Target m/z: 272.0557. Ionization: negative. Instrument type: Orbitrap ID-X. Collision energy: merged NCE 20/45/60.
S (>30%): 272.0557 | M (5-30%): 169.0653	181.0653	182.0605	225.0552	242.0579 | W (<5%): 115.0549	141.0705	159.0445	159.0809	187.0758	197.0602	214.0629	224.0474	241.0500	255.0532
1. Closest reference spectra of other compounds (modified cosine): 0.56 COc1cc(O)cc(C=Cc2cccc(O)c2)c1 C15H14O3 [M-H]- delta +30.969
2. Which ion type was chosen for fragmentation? [M-H]-
3. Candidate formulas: C9H20ClNO2S2 (+2.1 ppm), C15H12FNOS (+2.2 ppm), C14H11NO5 (-2.7 ppm), C10H7F4N5 (-2.9 ppm); 12 CHNOPSFCl formulas within 5 ppm
4. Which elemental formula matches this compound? C14H11NO5
5. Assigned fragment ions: 255.0532 C14H9NO4-; 242.0579 C14H10O4-; 225.0552 C14H9O3-; 181.0653 C13H9O-; 169.0653 C12H9O-
6. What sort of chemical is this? Benzene and substituted derivatives / Benzophenones
7. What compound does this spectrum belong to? Tolcapone
8. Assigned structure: Cc1ccc(C(=O)c2cc(O)c(O)c([N+](=O)[O-])c2)cc1
